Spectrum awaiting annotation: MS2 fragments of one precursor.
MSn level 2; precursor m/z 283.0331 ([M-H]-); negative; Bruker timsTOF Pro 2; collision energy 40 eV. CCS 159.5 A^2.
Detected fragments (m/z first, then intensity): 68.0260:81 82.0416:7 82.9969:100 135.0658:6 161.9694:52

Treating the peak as [M-H]- leaves a neutral of 283.0331 + 1.0073 = 284.0404 Da.
Considering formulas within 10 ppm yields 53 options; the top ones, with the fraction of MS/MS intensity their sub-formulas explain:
C10H12N4O2S2 +0.7 ppm, 100%
C8H13ClN2O7 -2.6 ppm, 100%
C9H8N4O7 +3.8 ppm, 100%
C9H8N4O7 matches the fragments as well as C10H12N4O2S2; still, the formula is C10H12N4O2S2 (+0.7 ppm, RDBE 7).
Candidate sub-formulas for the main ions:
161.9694 C4H4NO2S2-, loss of C6H7N3
135.0658 C6H7N4-, loss of C4H4O2S2
82.9969 C4H3S-, loss of C6H8N4O2S
82.0416 C3H4N3-, loss of C7H7NO2S2
68.0260 C2H2N3-, loss of C8H9NO2S2
Parts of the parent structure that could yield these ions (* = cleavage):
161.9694 *NS(=O)(=O)c1cccs1
135.0658 *NC1CCCn2ncnc21
82.9969 *c1cccs1
82.0416 *Cn1ncnc1*
Pretty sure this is O=S(=O)(NC1CCCn2ncnc21)c1cccs1 - formula checks out as C10H12N4O2S2.
